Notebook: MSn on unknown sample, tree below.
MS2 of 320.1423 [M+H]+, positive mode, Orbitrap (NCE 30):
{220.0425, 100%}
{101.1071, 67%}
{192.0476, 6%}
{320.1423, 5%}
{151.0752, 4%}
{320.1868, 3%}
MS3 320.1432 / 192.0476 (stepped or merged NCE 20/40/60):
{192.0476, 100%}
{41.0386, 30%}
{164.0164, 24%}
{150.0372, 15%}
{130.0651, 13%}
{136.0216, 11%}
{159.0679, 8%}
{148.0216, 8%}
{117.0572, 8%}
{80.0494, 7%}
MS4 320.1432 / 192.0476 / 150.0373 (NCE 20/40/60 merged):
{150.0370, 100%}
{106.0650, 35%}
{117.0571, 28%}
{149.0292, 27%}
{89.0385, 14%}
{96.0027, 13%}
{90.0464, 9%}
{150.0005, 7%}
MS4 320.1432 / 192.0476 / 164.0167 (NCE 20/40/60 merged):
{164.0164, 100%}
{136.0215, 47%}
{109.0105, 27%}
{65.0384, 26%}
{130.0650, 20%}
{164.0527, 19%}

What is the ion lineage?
C16H22N3O2S+, minus C6H12N2O gives C10H10NOS+, minus C2H2O gives C8H8NS+
C16H22N3O2S+, minus C6H12N2O gives C10H10NOS+, minus C2H4 gives C8H6NOS+
Q: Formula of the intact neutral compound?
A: C16H21N3O2S
Q: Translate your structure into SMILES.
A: CN1CCN(C(=O)CC2CSc3ccccc3NC2=O)CC1
